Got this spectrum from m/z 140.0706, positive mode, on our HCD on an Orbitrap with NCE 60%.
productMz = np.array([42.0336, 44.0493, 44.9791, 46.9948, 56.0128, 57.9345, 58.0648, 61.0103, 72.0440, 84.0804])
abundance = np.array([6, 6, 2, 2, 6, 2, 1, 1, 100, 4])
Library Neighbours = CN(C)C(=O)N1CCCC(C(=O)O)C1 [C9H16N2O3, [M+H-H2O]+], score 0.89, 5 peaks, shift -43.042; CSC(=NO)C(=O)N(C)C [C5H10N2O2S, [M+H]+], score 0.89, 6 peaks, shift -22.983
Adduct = [M+H-H2O]+
Formula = C7H11NO3
Rdbe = 3
Smiles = CN(C)C(=O)C1CC1C(=O)O
